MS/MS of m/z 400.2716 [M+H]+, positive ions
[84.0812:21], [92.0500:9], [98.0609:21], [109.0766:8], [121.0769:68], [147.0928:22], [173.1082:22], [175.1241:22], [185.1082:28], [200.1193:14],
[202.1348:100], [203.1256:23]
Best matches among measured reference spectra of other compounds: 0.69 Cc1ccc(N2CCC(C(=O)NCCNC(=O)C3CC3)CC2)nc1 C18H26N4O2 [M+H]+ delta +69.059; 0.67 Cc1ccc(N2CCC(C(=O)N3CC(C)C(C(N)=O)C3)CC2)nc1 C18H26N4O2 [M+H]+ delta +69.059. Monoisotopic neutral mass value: 399.2634. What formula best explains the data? C22H33N5O2. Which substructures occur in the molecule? amide, urea, pyridine, piperidine, pyrrolidine. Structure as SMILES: Cc1ccc(N2CCC(C(=O)NC3CCCN(C(=O)N4CCCC4)C3)CC2)nc1. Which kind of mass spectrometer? Bruker timsTOF Pro 2. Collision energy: 60 eV. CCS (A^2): 193.9.
